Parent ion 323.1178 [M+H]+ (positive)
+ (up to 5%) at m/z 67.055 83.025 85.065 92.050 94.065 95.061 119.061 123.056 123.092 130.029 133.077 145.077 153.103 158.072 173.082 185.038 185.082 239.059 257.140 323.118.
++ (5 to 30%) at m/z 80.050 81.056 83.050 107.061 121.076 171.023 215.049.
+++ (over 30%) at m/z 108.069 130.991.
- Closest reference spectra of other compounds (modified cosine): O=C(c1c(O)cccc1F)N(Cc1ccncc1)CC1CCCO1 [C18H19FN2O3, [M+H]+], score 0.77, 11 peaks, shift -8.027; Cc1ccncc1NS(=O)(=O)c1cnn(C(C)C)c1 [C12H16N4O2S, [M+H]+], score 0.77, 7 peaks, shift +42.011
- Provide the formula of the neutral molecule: C14H18N4O3S
- Which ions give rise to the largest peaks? 239.059 C9H11N4O2S+; 215.049 C8H11N2O3S+; 130.991 C3H3N2O2S+; 121.076 C7H9N2+; 108.069 C6H8N2+; 107.061 C6H7N2+; 83.050 C5H7O+; 80.050 C5H6N+
- Write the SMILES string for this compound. Cc1cccc(NS(=O)(=O)c2cnn(C3CCOCC3)c2)n1
- Common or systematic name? N-(6-methylpyridin-2-yl)-1-(oxan-4-yl)-1H-pyrazole-4-sulfonamide
- Which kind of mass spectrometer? Bruker timsTOF Pro 2
- Which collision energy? 40 eV
- Collision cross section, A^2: 179.3
